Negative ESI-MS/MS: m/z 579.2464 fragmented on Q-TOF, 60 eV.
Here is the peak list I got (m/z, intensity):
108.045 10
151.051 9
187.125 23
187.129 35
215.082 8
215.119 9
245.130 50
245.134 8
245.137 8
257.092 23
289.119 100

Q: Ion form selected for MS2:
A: [2M-H]-
Q: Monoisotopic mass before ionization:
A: 290.1267
Q: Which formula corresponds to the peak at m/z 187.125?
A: C12H15N2-
Q: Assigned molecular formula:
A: C15H18N2O4
Q: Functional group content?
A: carboxylic acid, amide, methoxy, pyridine, piperidine
Q: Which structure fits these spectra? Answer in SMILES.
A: COc1ccnc(C(=O)N2CCC3(CC2)CC3C(=O)O)c1
Q: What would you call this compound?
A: 6-(4-methoxypyridine-2-carbonyl)-6-azaspiro[2.5]octane-1-carboxylic acid
